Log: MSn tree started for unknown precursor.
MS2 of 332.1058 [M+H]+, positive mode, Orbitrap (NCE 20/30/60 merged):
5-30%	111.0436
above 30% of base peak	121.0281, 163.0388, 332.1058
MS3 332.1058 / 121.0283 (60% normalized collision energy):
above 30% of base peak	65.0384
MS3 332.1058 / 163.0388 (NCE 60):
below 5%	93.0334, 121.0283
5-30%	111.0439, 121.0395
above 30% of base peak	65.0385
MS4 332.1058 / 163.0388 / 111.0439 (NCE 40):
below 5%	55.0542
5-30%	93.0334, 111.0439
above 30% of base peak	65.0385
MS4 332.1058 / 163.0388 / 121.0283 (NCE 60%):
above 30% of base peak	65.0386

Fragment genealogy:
C16H18N3O3S+, minus C9H13N3OS gives C7H5O2+
C16H18N3O3S+, minus C7H11N3S gives C9H7O3+, minus C3O gives C6H7O2+
C16H18N3O3S+, minus C7H11N3S gives C9H7O3+, minus C2H2O gives C7H5O2+
1. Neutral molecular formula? C16H17N3O3S
2. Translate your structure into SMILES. CC(=O)Oc1cccc(C(=O)Nc2nnc(C3CCCC3)s2)c1
